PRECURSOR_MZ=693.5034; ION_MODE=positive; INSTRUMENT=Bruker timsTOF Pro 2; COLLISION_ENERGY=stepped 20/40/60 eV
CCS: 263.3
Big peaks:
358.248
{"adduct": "[2M+Na]+", "formula": "C19H33N3O2"}
